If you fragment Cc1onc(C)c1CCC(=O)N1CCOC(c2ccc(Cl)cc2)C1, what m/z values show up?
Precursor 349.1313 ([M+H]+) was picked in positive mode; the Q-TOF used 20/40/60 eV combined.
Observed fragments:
1) 68.0498 24
2) 110.0604 73
3) 125.0156 7
4) 130.0655 14
5) 145.0888 8
6) 153.0343 10
7) 154.0402 7
8) 180.0577 11
9) 196.0973 15
10) 198.0686 98
11) 349.1321 100
